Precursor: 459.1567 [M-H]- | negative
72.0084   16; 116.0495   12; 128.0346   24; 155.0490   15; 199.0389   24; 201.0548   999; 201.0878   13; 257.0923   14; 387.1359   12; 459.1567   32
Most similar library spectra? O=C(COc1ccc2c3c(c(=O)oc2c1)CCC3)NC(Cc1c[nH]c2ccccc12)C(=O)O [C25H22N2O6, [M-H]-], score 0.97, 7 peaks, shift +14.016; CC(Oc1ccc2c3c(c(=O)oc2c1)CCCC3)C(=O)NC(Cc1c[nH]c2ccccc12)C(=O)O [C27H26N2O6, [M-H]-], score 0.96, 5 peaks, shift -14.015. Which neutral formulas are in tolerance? C17H31F6O3PS (+0.9 ppm), C26H24N2O6 (+1.2 ppm), C19H34Cl2O8 (+2.0 ppm), C13H27Cl2F5N8 (-3.5 ppm); 147 CHNOPSFCl formulas within 5 ppm. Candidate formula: C26H24N2O6. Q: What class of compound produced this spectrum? Carboxylic acids and derivatives. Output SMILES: CC(Oc1ccc2c3c(c(=O)oc2c1)CCC3)C(=O)NC(Cc1c[nH]c2ccccc12)C(=O)O. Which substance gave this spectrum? EiM07-17155. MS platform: Orbitrap ID-X. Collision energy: merged NCE 20/30/60.
